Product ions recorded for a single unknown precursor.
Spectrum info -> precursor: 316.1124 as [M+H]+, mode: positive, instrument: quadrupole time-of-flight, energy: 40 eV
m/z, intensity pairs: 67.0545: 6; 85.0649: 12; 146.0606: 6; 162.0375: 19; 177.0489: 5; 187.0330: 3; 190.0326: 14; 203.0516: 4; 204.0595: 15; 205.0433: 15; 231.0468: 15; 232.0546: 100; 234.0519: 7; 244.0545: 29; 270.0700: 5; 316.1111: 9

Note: [M+H]+ assumed; M = 316.1124 - 1.0073 = 315.1051 Da.
Searched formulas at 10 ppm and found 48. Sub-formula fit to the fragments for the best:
C8H19ClFN7OS +2.2 ppm, 89%
C10H16F3N3O5 +2.9 ppm, 88%
C16H17N3O2S +3.1 ppm, 97%
C9H14FN9OS +8.0 ppm, 97%
Result: C16H17N3O2S (+3.1 ppm, RDBE 10). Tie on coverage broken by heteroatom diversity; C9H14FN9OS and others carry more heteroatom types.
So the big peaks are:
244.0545 C12H10N3OS+, loss of C4H8O
232.0546 C11H10N3OS+, loss of C5H8O
204.0595 C10H10N3S+, loss of C6H8O2
85.0649 C5H9O+, loss of C11H9N3OS
67.0545 C5H7+, loss of C11H11N3O2S
Possible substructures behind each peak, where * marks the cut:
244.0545 *CNc1nc(-c2ccc3c(c2)CC(=O)N3)cs1
232.0546 *Nc1nc(-c2ccc3c(c2)CC(=O)N3)cs1
85.0649 *CC1CCCO1
Structure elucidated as O=C1Cc2cc(-c3csc(NCC4CCCO4)n3)ccc2N1; its formula is C16H17N3O2S.
